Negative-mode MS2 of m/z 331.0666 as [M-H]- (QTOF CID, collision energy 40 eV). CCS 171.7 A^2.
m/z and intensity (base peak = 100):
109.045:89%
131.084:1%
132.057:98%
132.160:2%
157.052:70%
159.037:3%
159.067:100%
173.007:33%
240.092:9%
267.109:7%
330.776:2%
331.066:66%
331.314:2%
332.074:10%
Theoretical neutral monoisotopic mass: 332.0743
Formula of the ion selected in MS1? C15H12FN4O2S-
Label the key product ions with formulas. 159.067 C8H7N4-; 157.052 C8H5N4-
Assign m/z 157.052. C8H5N4-
Loss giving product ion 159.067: C7H5FO2S
Formula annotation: C15H13FN4O2S
Index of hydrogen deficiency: 11
Detected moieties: aniline nitrogen, sulfonamide, benzene ring, pyridine, pyrazole, aryl fluoride
Top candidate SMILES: Cc1ccc(S(=O)(=O)Nc2cccnc2-n2cccn2)cc1F
